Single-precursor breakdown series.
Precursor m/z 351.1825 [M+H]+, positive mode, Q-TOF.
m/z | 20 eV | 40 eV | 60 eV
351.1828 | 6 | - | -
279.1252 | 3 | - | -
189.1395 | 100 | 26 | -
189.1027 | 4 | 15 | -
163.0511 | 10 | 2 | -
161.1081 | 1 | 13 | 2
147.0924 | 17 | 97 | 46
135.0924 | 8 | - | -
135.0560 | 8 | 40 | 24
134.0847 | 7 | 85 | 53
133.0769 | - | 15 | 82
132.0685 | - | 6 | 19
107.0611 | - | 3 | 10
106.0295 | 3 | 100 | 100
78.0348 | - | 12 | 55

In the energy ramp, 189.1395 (C12H17N2+) starts as the base peak and 106.0295 (C6H4NO+) ends as it.
- Peak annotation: 189.1395 C12H17N2+; 189.1027 C11H13N2O+; 161.1081 C10H13N2+; 147.0924 C9H11N2+; 135.0560 C7H7N2O+; 134.0847 C8H10N2+; 133.0769 C8H9N2+; 132.0685 C8H8N2+
- Assigned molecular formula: C20H22N4O2
- Structure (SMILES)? C(=O)(NCC(=O)N1CCN(CC2CC2)c2ccccc21)c1cccnc1
- Which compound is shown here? N-{2-[4-(cyclopropylmethyl)-1,2,3,4-tetrahydroquinoxalin-1-yl]-2-oxoethyl}pyridine-3-carboxamide
